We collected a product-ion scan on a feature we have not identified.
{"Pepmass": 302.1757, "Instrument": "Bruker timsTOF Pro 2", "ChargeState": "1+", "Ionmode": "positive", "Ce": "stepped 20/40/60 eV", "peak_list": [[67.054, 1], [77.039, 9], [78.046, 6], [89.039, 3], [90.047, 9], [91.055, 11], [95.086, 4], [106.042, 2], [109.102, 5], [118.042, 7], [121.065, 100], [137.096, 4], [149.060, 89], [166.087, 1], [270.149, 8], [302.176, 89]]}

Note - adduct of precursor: [M+H]+
Which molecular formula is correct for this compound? C18H23NO3
Report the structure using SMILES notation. COC(=O)c1ccc(CNC(=O)CC2CC3CCC2C3)cc1
Name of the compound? methyl 4-[(2-{bicyclo[2.2.1]heptan-2-yl}acetamido)methyl]benzoate
